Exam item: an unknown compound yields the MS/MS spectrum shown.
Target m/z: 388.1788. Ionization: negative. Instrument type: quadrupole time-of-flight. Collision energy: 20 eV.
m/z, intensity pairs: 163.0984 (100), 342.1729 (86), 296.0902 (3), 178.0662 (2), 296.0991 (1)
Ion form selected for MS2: [M+HCOO]-
What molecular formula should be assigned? C18H22FN5O
Please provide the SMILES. Cc1ccc(C(C)NC(=O)N2CCN(c3cccnn3)CC2)cc1F
